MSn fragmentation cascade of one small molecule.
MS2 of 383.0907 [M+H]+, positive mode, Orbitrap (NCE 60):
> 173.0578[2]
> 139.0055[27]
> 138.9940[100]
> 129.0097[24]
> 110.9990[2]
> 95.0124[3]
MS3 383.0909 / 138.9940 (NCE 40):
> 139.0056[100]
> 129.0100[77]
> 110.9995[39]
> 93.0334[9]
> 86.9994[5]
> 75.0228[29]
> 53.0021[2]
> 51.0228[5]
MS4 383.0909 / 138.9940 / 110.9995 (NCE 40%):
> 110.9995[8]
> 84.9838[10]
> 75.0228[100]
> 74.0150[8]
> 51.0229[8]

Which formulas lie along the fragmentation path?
C19H16ClN4O3+, minus C12H12N4O2 gives C7H4ClO+, minus CO gives C6H4Cl+
Question: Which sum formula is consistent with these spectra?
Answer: C19H15ClN4O3
Question: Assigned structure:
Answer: N#Cc1nc(-c2ccco2)oc1N1CCN(C(=O)c2cccc(Cl)c2)CC1
